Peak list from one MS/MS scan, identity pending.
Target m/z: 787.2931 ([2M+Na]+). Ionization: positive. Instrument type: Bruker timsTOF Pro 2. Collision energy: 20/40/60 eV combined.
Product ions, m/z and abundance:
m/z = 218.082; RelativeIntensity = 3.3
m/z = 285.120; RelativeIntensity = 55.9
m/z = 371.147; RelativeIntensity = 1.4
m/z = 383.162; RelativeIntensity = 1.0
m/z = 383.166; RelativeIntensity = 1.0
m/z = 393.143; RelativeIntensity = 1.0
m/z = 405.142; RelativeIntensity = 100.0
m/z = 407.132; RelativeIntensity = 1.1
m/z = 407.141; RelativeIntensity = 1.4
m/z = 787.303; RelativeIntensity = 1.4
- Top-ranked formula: C21H22N2O5
- Compound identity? N-(3,4-dihydro-2H-1,5-benzodioxepin-7-yl)-1-(2-hydroxybenzoyl)pyrrolidine-2-carboxamide
- Compound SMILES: O=C(Nc1ccc2c(c1)OCCCO2)C1CCCN1C(=O)c1ccccc1O
